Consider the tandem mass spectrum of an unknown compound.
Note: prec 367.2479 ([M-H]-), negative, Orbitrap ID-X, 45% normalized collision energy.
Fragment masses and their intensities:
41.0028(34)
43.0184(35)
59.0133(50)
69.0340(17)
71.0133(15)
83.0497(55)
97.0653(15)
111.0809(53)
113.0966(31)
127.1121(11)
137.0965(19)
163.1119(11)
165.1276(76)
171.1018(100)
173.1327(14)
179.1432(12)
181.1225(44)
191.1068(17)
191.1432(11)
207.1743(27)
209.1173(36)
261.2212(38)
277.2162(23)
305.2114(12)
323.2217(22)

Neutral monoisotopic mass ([M-H]-): 367.2479 + 1.0073 = 368.2552 Da
Candidates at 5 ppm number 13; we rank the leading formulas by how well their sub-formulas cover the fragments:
C21H36O5 -3.0 ppm, 100%
C17H32N6O3 +4.3 ppm, 88%
C15H37N4O4P -0.2 ppm, 66%
C14H33FN6O4 +1.2 ppm, 66%
C19H38F2O2S -2.4 ppm, 62%
Note: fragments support C21H36O5 best. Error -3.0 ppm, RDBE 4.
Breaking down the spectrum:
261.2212 C18H29O-, loss of C3H6O4
181.1225 C11H17O2-, loss of C10H18O3
171.1018 C9H15O3-, loss of C12H20O2
165.1276 C11H17O-, loss of C10H18O4
111.0809 C7H11O-, loss of C14H24O4
83.0497 C5H7O-, loss of C16H28O4
59.0133 C2H3O2-, loss of C19H32O3; acetate or sugar cross-ring ion
Portions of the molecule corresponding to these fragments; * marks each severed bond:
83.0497 *C=CC(C)(O)C*
59.0133 *CC(=O)O
Assigned: Carboprost / C21H36O5 / CCCCCC(C)(O)C=CC1C(O)CC(O)C1CC=CCCCC(=O)O
What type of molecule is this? Lipids and lipid-like molecules > Fatty Acyls > Eicosanoids
